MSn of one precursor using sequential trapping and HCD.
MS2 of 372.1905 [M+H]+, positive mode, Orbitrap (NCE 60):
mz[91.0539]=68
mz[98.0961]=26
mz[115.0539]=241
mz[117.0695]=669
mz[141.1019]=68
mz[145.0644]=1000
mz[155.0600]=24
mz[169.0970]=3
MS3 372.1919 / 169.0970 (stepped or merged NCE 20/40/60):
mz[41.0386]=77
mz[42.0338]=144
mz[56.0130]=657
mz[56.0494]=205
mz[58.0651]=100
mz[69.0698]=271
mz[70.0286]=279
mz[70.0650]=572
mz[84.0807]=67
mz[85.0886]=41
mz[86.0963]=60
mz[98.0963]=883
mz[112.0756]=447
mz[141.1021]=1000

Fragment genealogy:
C20H26N3O4+, minus C12H13NO2 gives C8H13N2O2+
formula: C20H25N3O4
smiles: CCC1(CC)NC(=O)N(CC(=O)N(C)C(C)c2cc3ccccc3o2)C1=O
